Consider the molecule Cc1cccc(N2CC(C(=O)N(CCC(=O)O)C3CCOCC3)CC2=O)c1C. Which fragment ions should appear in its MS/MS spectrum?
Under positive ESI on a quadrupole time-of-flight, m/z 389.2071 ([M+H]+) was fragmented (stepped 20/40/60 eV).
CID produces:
```text
m_z=105.071 rel_int=8 id=C8H9+
m_z=134.097 rel_int=100 id=C9H12N+
m_z=174.113 rel_int=3 id=C8H16NO3+
m_z=188.108 rel_int=5 id=C12H14NO+
m_z=234.114 rel_int=2 id=C13H16NO3+
m_z=256.119 rel_int=17 id=C12H18NO5+
m_z=305.151 rel_int=9 id=C16H21N2O4+
m_z=371.198 rel_int=3 id=C21H27N2O4+
m_z=389.209 rel_int=58 id=C21H29N2O5+
```
Collision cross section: 196.1
